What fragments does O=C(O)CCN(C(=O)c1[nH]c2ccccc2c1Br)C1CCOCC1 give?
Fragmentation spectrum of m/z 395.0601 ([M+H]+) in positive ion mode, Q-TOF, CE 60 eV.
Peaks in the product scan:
Major, > 30 %	193.9605 [C8H5BrN+],166.9497,221.9558 [C9H5BrNO+]
Moderate, 5–30 %	115.0421 [C8H5N+],102.0548 [C4H8NO2+]
Ion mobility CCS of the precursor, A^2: 179.4
